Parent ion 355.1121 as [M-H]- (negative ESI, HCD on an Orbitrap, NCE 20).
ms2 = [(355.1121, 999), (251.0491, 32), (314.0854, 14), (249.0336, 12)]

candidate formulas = C19H20N2O3S (-0.2 ppm), C15H24F3O2PS (+2.0 ppm), C10H21ClN6O6 (-4.9 ppm); 50 CHNOPSFCl formulas within 5 ppm
formula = C19H20N2O3S
smiles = Cc1noc(C)c1-c1ccc(S(=O)(=O)NCCc2ccccc2)cc1
name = 4-(3,5-DIMETHYL-1,2-OXAZOL-4-YL)-N-(2-PHENYLETHYL)BENZENE-1-SULFONAMIDE
